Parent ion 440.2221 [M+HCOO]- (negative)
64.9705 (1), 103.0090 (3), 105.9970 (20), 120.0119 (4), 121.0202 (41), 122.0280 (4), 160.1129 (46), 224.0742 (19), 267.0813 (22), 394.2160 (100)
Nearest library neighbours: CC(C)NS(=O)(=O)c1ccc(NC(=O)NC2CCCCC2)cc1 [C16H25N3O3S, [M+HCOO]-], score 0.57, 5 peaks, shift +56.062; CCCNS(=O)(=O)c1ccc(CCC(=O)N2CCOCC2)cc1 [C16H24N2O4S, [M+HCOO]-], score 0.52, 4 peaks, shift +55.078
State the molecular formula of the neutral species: C20H33N3O3S
Identify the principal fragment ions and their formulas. 394.2160 C20H32N3O3S-; 224.0742 C11H14NO2S-; 122.0280 C3H8NO2S-; 121.0202 C3H7NO2S-; 105.9970 C2H4NO2S-
Compound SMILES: CC1CCC(N(C)C(=O)NCc2ccc(CS(=O)(=O)NC(C)C)cc2)CC1
Which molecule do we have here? 1-methyl-1-(4-methylcyclohexyl)-3-[(4-{[(propan-2-yl)sulfamoyl]methyl}phenyl)methyl]urea
Instrument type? Bruker timsTOF Pro 2
Collision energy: 40 eV
CCS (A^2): 285.5
